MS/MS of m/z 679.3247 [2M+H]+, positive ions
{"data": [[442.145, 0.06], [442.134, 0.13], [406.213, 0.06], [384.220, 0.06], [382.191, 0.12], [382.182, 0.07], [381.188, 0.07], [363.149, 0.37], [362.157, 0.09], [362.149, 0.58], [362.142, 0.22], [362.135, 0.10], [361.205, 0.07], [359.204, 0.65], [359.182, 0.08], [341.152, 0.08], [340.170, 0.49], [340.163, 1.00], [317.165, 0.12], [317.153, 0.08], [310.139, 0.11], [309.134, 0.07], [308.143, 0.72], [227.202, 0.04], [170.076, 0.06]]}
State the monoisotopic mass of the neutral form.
339.1583
Molecular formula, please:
C19H21N3O3
What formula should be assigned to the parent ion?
C38H43N6O6+
Which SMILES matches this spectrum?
COC(=O)C1CC2CC1CC2NC(=O)c1cc(-c2ccccc2)[nH]n1
Instrument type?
Bruker timsTOF Pro 2
Collision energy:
40 eV
Collision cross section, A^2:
283.0
